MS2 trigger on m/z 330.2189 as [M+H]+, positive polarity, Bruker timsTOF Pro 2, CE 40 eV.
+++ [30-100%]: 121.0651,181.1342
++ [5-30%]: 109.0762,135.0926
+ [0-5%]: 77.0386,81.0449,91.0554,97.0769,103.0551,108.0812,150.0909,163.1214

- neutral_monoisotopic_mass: 329.2103
- Deduce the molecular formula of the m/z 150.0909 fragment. C9H12NO+
- Formula: C19H27N3O2
- Does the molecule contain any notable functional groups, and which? alcohol; secondary amine; benzene ring; pyrazole
- Common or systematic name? {3-[({[(2R,3S)-2-(1-ethyl-1H-pyrazol-4-yl)oxan-3-yl]methyl}amino)methyl]phenyl}methanol
- Deduced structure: CCn1cc(C2OCCCC2CNCc2cccc(CO)c2)cn1
